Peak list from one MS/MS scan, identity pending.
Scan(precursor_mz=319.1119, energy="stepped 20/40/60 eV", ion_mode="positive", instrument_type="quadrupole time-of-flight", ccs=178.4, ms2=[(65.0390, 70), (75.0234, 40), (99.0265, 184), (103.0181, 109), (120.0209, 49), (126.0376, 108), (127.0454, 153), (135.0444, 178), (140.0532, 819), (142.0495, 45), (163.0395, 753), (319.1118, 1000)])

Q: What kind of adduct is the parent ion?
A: [M+H]+
Q: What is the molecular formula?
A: C16H18N2O3S
Q: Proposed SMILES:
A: COC(=O)c1ccc(C(=O)NCCc2sc(C)nc2C)cc1
